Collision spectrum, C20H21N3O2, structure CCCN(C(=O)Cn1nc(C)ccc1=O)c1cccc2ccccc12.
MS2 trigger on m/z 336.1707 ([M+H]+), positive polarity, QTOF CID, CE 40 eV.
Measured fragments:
Product m/z;intensity;ion
95.0605;6;C5H7N2+
105.0448;4;C6H5N2+
123.0557;100;C6H7N2O+
151.0505;8;C7H7N2O2+
